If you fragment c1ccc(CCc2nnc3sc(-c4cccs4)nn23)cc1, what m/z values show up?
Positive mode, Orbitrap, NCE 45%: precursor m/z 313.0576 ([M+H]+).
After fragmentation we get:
strong	123.0008
medium	222.0031 [C8H6N4S2+]	126.9667	313.0584	124.0086	132.0804	91.0538 [C7H7+]	95.9900
weak	114.9668	130.0646	216.0593	181.9843	105.0694 [C8H9+]
